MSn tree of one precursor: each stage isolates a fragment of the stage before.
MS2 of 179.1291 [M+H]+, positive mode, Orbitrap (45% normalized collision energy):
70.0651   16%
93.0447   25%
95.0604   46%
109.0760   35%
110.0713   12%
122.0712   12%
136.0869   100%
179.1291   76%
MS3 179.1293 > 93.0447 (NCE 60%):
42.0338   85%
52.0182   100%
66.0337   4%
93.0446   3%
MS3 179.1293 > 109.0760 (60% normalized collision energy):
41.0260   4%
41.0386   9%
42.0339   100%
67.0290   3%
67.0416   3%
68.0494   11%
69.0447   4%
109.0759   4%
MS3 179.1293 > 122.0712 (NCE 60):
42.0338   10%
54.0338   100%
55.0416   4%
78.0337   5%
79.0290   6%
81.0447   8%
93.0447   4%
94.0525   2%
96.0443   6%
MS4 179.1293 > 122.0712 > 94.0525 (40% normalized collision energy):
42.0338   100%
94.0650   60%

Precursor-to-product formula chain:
C9H15N4+ -(C4H10N2)-> C5H5N2+
C9H15N4+ -(C3H7N)-> C6H8N3+ -(CH2N)-> C5H6N2+
1. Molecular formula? C9H14N4
2. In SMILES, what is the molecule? Cc1nccc(N2CCNCC2)n1
